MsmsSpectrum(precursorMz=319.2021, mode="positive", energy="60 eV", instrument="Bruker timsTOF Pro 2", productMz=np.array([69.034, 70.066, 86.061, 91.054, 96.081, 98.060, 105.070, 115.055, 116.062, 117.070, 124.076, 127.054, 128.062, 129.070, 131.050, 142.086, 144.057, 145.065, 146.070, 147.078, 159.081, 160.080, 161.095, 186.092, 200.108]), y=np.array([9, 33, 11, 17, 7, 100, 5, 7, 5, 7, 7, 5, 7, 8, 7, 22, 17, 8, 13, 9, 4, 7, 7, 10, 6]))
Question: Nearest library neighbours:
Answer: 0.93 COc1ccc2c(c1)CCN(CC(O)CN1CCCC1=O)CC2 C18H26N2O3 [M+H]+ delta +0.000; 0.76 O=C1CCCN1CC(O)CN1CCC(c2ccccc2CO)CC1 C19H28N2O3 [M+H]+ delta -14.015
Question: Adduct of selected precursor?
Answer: [M+H]+
Question: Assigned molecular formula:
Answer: C18H26N2O3
Question: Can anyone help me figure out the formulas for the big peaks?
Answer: 144.057 C10H8O+, 142.086 C7H12NO2+, 98.060 C5H8NO+, 91.054 C7H7+, 70.066 C4H8N+
Question: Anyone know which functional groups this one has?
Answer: lactam, alcohol, methoxy, tertiary amine, benzene ring
Question: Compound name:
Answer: 1-[2-hydroxy-3-(6-methoxy-2,3,4,5-tetrahydro-1H-3-benzazepin-3-yl)propyl]pyrrolidin-2-one
Question: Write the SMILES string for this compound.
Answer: COc1cccc2c1CCN(CC(O)CN1CCCC1=O)CC2
